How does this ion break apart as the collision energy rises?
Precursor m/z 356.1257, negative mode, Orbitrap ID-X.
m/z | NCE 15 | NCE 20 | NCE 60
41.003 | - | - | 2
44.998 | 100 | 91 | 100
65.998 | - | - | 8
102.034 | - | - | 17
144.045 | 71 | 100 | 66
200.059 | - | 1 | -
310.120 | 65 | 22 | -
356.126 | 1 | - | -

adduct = [M+HCOO]-
formula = C17H17N3O3
smiles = Cc1noc(C)c1CC(=O)NCc1cc(-c2ccccc2)on1
